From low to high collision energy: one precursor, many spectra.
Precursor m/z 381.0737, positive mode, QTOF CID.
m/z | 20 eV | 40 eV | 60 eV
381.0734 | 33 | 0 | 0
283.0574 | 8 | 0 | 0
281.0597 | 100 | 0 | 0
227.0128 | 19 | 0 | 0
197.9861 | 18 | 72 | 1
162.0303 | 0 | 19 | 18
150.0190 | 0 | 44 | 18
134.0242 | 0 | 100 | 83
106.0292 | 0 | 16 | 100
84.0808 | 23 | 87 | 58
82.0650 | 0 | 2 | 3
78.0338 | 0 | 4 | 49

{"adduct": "[M+H]+", "fragments": "197.9861 C7H4NO4S+, 106.0292 C6H4NO+, 84.0808 C5H10N+, 78.0338 C5H4N+", "formula": "C14H15F3N2O5S", "smiles": "O=c1[nH]c2ccc(S(=O)(=O)N3CCCC(OCC(F)(F)F)C3)cc2o1", "name": "6-{[3-(2,2,2-trifluoroethoxy)piperidin-1-yl]sulfonyl}-2,3-dihydro-1,3-benzoxazol-2-one"}
